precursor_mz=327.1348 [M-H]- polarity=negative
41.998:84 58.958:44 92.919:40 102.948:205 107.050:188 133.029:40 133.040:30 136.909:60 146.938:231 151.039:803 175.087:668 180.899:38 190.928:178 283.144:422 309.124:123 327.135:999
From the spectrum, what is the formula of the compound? C18H20N2O4. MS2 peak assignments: 283.144 C17H19N2O2-, 175.087 C10H11N2O-, 151.039 C8H7O3-. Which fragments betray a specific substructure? 41.998 = cyanate. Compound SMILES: O=C(O)C1CC=CCC1C(=O)Nc1ccc(N2CCCC2=O)cc1. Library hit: 6-{[4-(2-oxo-1-pyrrolidinyl)anilino]carbonyl}-3-cyclohexene-1-carboxylic acid. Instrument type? Orbitrap ID-X. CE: stepped or merged NCE 20/30/60.
